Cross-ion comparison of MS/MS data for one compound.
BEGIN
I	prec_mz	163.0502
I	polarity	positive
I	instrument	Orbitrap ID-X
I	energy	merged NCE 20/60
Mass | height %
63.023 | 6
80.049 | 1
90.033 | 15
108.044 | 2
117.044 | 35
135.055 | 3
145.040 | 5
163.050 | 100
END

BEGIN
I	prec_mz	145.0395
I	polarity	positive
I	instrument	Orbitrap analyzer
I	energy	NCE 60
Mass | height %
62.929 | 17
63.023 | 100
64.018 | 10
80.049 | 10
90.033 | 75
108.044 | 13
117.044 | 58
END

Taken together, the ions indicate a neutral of 162.0429 from 163.0502 as [M+H]+, 162.0428 from 145.0395 as [M+H-H2O]+.
Formula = C8H6N2O2
Fragments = from the [M+H-H2O]+ precursor, 117.044 C7H5N2+
Smiles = O=C(O)c1c[nH]c2cccnc12
